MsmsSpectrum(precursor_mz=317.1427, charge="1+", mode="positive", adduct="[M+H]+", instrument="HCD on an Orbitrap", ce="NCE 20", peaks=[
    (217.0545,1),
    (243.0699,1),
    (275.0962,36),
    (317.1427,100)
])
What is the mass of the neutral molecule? 316.1358
Which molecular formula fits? C16H20N4OS
Formula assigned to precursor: C16H21N4OS+
Which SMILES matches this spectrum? COCCn1c(SC(C)C)nnc1-c1c[nH]c2ccccc12
